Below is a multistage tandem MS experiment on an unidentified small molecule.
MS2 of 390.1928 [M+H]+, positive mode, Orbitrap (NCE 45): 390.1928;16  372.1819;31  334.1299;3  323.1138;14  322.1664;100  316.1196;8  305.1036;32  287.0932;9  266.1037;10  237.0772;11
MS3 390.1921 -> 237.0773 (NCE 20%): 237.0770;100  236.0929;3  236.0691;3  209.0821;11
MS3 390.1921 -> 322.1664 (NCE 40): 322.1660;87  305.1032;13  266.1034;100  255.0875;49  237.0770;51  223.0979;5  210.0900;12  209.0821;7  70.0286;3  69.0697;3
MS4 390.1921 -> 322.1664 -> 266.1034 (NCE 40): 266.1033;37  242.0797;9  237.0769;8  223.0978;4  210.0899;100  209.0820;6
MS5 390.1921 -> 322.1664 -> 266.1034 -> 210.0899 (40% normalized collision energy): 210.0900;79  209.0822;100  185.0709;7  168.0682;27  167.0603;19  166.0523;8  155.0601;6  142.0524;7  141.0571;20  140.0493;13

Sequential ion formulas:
C22H24N5O2+ -(C9H15NO)-> C13H9N4O+
C22H24N5O2+ -(C4H4O)-> C18H20N5O+ -(C4H8)-> C14H12N5O+ -(C2H2NO)-> C12H10N4+
- Empirical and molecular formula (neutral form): C22H23N5O2
- Library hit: Solcitinib
- Connectivity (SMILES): CC1(C)CN(C(=O)c2ccc(-c3cccc4nc(NC(=O)C5CC5)nn34)cc2)C1
